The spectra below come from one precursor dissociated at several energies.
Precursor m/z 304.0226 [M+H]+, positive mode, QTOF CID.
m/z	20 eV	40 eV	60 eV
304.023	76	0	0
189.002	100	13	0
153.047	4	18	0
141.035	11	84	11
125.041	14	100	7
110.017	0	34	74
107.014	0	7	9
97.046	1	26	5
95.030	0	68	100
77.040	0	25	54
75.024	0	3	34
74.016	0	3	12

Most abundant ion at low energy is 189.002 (C7H6FO3S+); at high energy it is 95.030 (C6H4F+).
fragments: 189.002 C7H6FO3S+, 125.041 C7H6FO+, 97.046 C6H6F+, 95.030 C6H4F+
formula: C10H10FN3O3S2
smiles: COc1ccc(S(=O)(=O)Nc2nnc(C)s2)cc1F
name: 3-fluoro-4-methoxy-N-(5-methyl-1,3,4-thiadiazol-2-yl)benzene-1-sulfonamide
